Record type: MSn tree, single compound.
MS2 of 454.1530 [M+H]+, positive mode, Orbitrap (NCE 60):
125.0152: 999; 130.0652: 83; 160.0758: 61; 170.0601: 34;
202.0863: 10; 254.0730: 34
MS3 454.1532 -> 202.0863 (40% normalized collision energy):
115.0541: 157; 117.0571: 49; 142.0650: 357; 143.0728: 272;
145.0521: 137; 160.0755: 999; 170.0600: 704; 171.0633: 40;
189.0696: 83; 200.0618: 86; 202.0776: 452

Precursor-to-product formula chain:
C24H25ClN3O4+ -(C12H13ClN2O2)-> C12H12NO2+
Formula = C24H24ClN3O4
Smiles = COC(=O)C(Cc1c[nH]c2ccccc12)NC(=O)C1CC(=O)N(Cc2ccc(Cl)cc2)C1
